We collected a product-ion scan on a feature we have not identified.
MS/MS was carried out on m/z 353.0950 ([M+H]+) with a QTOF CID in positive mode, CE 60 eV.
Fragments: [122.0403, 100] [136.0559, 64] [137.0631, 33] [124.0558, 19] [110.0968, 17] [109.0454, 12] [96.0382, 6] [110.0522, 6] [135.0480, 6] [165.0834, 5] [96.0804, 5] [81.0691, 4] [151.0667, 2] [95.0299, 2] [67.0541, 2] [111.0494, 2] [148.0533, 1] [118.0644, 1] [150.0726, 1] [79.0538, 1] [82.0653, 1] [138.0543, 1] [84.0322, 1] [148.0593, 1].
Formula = C14H16F4N2O2S
Groups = sulfone; tertiary amine; aniline nitrogen; benzene ring; trifluoromethyl; aryl fluoride
Smiles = O=S(=O)(c1cc(F)ccc1NCCN1CC=CCC1)C(F)(F)F
